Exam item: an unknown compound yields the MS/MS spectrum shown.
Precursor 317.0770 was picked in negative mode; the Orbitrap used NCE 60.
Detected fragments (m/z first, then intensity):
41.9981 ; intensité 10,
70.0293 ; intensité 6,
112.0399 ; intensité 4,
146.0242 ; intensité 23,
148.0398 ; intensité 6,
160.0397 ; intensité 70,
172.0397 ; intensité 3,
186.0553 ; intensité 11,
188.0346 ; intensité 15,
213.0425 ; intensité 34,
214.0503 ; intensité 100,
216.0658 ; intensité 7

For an [M-H]- ion, the uncharged species has mass 317.0770 + 1.0073 = 318.0843 Da.
5 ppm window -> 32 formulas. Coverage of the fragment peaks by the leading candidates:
C9H15N6O5P +0.4 ppm, 100%
C7H17F2N6O2PS +1.1 ppm, 100%
C15H14N2O6 -2.9 ppm, 100%
Rather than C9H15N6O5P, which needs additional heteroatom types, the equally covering C15H14N2O6 is selected (-2.9 ppm, RDBE 10).
Fragment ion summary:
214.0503 C12H8NO3-, loss of C3H5NO3
213.0425 C12H7NO3-, loss of C3H6NO3
188.0346 C10H6NO3-, loss of C5H7NO3
186.0553 C11H8NO2-, loss of C4H5NO4
160.0397 C9H6NO2-, loss of C6H7NO4
146.0242 C8H4NO2-, loss of C7H9NO4
41.9981 CNO-, loss of C14H13NO5; cyanate
Substructures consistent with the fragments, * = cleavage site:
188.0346 *C(=O)COc1cccc2c1CN(*)C2=O
160.0397 *COc1cccc2c1CN(*)C2=O
146.0242 *Oc1cccc2c1CN(*)C2=O
Taken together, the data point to O=C(O)COc1cccc2c1CN(C1CCC(=O)NC1=O)C2=O (C15H14N2O6).
